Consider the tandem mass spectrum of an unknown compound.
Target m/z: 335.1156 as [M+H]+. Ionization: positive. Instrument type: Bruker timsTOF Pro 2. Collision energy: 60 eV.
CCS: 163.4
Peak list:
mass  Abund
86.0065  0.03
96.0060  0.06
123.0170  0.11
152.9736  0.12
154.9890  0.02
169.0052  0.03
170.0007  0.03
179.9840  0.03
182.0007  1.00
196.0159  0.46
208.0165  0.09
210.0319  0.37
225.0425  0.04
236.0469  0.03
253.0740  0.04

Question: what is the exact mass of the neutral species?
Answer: 334.1075
Question: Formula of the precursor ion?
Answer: C13H18F3N4OS+
Question: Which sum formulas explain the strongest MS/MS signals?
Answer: 253.0740 C8H12F3N4S+, 225.0425 C6H8F3N4S+, 210.0319 C6H7F3N3S+, 208.0165 C6H5F3N3S+, 196.0159 C5H5F3N3S+, 182.0007 C4H3F3N3S+, 179.9840 C4HF3N3S+, 152.9736 C3F3N2S+
Question: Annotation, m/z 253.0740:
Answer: C8H12F3N4S+
Question: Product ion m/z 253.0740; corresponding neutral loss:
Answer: C5H6O
Question: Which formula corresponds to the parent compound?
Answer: C13H17F3N4OS
Question: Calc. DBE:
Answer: 6
Question: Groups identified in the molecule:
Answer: amide; aniline nitrogen; trifluoromethyl
Question: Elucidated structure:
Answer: C=CCCC(=O)N1CCCN(c2nnc(C(F)(F)F)s2)CC1
